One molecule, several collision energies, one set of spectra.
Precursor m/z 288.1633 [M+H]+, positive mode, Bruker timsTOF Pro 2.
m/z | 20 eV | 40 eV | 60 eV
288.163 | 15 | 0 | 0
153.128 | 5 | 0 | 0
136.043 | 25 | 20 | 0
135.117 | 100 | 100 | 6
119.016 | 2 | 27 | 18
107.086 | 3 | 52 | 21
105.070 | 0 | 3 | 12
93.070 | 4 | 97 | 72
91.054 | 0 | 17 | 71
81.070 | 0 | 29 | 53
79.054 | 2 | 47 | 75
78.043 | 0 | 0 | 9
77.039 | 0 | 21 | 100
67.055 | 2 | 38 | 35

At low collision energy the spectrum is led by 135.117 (C10H15+); at high energy, 77.039 (C6H5+) takes over.
Which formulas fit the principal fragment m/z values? 136.043 C4H10NO2S+, 135.117 C10H15+, 119.016 C4H7O2S+, 107.086 C8H11+, 105.070 C8H9+, 93.070 C7H9+, 91.054 C7H7+, 81.070 C6H9+
Chemical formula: C14H25NO3S
SMILES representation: O=C(CCCC1CCCCC1)NCC1CS(=O)(=O)C1
